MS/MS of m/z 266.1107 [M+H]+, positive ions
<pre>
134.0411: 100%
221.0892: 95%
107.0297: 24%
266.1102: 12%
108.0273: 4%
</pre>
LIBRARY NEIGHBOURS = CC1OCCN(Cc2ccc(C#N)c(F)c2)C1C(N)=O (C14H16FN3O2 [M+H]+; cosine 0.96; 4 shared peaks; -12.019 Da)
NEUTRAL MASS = 265.1027
FORMULA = C13H13F2N3O
FRAGMENTS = 221.0892 C12H11F2N2+; 107.0297 C7H4F+
SMILES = N#Cc1ccc(F)c(CN2CC(F)CC2C(N)=O)c1
INSTRUMENT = Bruker timsTOF Pro 2
COLLISION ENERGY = 20/40/60 eV combined
CCS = 159.2
